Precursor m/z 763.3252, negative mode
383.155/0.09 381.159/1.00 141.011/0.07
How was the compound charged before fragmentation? [2M-H]-
Monoisotopic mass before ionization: 382.1659
Best-fit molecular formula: C19H27ClN2O4
Major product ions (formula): 381.159 C19H26ClN2O4-; 141.011 C7H6ClO-
functional_groups: carboxylic acid; amide; tertiary amine; benzene ring; piperidine; aryl chloride
Structure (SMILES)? CCN(CC(=O)O)C1CCN(C(=O)C(C)Oc2ccc(Cl)cc2C)CC1
Instrument: Bruker timsTOF Pro 2
Which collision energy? 20/40/60 eV combined
Collision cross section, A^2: 269.7
